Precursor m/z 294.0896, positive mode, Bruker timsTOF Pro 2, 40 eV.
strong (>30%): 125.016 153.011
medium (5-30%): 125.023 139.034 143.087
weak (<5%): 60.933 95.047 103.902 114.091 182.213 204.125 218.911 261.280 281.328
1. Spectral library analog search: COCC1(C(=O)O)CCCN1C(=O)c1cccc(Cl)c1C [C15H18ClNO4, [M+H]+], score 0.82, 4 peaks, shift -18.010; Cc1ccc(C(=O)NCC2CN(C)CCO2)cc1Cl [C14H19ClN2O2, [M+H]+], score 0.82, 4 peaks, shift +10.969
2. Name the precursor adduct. [M+H-NH3]+
3. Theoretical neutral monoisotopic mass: 310.1084
4. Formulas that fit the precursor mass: C15H19ClN2O3 (+1.5 ppm), C11H20F2N4S2 (-2.8 ppm), C13H15FN4O4 (+3.7 ppm), C14H16F2N4S (+8.1 ppm); 45 CHNOPSFCl formulas within 10 ppm
5. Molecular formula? C15H19ClN2O3
6. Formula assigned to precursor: C15H17ClNO3+
7. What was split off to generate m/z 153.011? C7H11NO2
8. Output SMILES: COCC1(C(N)=O)CCCN1C(=O)c1ccc(C)cc1Cl
